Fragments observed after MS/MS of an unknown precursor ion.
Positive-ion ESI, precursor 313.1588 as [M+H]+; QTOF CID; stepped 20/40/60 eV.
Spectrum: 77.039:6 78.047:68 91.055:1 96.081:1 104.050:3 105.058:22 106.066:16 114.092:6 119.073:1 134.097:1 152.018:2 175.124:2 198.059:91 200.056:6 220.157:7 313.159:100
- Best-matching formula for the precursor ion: C15H25N2O3S+
- Looking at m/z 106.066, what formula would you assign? C7H8N+
- Name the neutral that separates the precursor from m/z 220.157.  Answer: C2H5O2S
- Write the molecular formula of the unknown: C15H24N2O3S
- Substructure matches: tertiary amine; aniline nitrogen; sulfonamide; benzene ring; morpholine
- Translate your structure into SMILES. CCS(=O)(=O)Nc1cccc(CN2CC(C)OC(C)C2)c1
